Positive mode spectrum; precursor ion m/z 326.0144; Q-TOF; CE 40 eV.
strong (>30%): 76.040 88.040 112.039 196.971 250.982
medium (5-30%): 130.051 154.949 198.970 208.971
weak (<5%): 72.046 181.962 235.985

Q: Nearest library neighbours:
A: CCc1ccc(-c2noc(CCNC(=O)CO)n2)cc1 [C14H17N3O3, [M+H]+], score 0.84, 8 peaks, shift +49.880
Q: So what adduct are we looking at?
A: [M+H]+
Q: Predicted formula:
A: C12H12BrN3O3
Q: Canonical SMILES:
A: O=C(CO)NCCc1nc(-c2cccc(Br)c2)no1
